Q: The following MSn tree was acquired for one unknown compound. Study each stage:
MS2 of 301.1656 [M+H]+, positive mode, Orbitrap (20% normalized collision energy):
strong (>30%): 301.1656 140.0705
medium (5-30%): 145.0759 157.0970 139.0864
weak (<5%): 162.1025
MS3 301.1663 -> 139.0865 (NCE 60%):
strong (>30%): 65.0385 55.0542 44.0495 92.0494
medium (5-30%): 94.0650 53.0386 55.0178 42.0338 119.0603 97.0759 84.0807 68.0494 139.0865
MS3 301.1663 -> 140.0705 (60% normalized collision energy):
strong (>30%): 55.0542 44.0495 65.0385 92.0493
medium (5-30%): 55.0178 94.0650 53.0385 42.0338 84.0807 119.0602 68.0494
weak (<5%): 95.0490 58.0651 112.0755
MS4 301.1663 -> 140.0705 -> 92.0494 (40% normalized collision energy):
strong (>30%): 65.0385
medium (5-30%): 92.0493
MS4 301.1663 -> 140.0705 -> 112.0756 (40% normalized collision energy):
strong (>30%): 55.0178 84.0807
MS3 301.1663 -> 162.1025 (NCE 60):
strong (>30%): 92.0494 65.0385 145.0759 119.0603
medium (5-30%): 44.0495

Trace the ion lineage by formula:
C16H21N4O2+ -(C9H10N2O)-> C7H11N2O+
C16H21N4O2+ -(C9H11N3)-> C7H10NO2+ -(CH4O2)-> C6H6N+
C16H21N4O2+ -(C9H11N3)-> C7H10NO2+ -(CO)-> C6H10NO+
C16H21N4O2+ -(C7H9NO2)-> C9H12N3+
{"formula": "C16H20N4O2", "smiles": "CC(NC(=O)C1CCN(C)C(=O)C1)c1nc2ccccc2[nH]1"}
